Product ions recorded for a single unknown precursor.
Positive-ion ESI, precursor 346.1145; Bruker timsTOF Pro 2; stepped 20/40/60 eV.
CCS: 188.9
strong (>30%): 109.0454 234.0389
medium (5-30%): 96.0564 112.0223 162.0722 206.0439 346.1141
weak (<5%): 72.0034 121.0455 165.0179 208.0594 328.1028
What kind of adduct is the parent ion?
[M+H]+
Best-fit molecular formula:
C16H16FN5OS
Functional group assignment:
amide; benzene ring; thiazole; aryl fluoride
Molecule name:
2-[(4-fluorophenyl)methyl]-4-methyl-N-[(1-methyl-1H-1,2,4-triazol-3-yl)methyl]-1,3-thiazole-5-carboxamide
What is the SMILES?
Cc1nc(Cc2ccc(F)cc2)sc1C(=O)NCc1ncn(C)n1
